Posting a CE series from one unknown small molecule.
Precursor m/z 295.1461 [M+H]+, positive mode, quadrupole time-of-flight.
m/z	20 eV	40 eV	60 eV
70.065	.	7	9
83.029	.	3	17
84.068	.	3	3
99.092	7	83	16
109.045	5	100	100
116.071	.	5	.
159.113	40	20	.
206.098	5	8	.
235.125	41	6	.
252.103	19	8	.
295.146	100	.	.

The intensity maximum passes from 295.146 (C15H20FN2O3+) at low energy to 109.045 (C7H6F+) at high energy.
{"fragments": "252.103 C13H15FNO3+; 235.125 C13H16FN2O+; 159.113 C7H15N2O2+; 109.045 C7H6F+; 99.092 C5H11N2+", "formula": "C15H19FN2O3", "smiles": "O=C(O)CCN1CCN(C(=O)Cc2ccccc2F)CC1"}
